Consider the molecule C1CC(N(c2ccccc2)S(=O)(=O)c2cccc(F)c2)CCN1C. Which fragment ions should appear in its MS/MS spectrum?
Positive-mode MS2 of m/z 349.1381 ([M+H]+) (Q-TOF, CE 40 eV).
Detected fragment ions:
70.065 | 0.16 C4H8N+
82.065 | 0.19 C5H8N+
96.081 | 0.29 C6H10N+
97.089 | 0.38 C6H11N+
98.097 | 1.00 C6H12N+
CCS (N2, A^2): 174.1
